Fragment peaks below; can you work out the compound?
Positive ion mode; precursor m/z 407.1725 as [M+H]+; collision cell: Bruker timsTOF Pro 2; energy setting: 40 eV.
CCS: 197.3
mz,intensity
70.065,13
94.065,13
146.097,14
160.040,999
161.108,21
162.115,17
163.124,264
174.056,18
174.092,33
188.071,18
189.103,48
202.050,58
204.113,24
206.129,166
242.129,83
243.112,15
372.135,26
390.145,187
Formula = C22H22N4O4
Smiles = NC(=O)c1ccc(N2CCCC2)c(NC(=O)CCN2C(=O)c3ccccc3C2=O)c1
